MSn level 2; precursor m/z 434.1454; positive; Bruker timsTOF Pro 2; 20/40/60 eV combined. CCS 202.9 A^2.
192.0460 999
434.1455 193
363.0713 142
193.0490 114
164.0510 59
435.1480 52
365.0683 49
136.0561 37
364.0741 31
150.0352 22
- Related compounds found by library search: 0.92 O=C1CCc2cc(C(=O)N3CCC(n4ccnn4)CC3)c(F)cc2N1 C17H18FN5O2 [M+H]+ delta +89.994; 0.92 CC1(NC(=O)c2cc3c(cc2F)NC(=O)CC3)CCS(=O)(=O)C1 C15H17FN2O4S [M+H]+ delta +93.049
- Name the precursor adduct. [M+H]+
- Which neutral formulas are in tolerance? C18H24FNO10 (-0.7 ppm), C17H19F4N5O4 (+1.9 ppm), C22H22ClF2N3O2 (+2.9 ppm), C21H22F2N3O3P (+3.3 ppm), C16H24ClN5O7 (+3.9 ppm); 196 CHNOPSFCl formulas within 10 ppm
- What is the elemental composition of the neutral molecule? C22H22ClF2N3O2
- Major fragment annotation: 363.0713 C18H14ClF2N2O2+; 192.0460 C10H7FNO2+; 164.0510 C9H7FNO+; 136.0561 C8H7FN+
- Canonical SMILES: O=C1CCc2cc(C(=O)NCC(c3c(F)cccc3Cl)N3CCCC3)c(F)cc2N1
